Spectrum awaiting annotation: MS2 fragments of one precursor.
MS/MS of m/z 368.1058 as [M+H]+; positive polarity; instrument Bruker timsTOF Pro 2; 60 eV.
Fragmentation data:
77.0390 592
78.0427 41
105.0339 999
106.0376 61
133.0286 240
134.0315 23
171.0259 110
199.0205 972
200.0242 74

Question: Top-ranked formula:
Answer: C16H15F2N3O5
Question: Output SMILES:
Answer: Cc1noc(C2COCCN2C(=O)c2ccc3c(c2C)OC(F)(F)O3)n1
